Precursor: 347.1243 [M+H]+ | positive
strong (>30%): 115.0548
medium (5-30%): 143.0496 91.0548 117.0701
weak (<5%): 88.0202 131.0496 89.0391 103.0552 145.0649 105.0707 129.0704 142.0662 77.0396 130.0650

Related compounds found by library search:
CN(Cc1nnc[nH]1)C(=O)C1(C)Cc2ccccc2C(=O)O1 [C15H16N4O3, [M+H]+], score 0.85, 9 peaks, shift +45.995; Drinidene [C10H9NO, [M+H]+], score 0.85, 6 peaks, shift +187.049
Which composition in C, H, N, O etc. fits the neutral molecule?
C15H20F2N2O3S
Putative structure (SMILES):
CCCN(CC(F)F)C(=O)c1cc2c(c(S(N)(=O)=O)c1)CCC2
Library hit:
N-(2,2-difluoroethyl)-N-propyl-7-sulfamoyl-2,3-dihydro-1H-indene-5-carboxamide
Instrument:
Bruker timsTOF Pro 2
CE:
60 eV
Collision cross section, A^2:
180.4
